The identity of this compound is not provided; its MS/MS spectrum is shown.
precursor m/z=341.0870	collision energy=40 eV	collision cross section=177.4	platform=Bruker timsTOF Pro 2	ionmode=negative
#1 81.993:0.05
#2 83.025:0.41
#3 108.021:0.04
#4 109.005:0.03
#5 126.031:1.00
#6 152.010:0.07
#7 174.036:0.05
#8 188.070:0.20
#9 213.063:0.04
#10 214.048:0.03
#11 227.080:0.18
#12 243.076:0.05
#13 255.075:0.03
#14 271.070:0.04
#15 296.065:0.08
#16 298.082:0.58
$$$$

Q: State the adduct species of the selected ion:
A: [M-H]-
Q: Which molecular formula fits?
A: C14H13F3N4O3
Q: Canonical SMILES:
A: [nH]1c(=O)[nH]c(C(=O)Nc2ccc(CCC(F)(F)F)cc2)c(N)c1=O
Q: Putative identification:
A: 5-amino-2,6-dioxo-N-[4-(3,3,3-trifluoropropyl)phenyl]-1,2,3,6-tetrahydropyrimidine-4-carboxamide
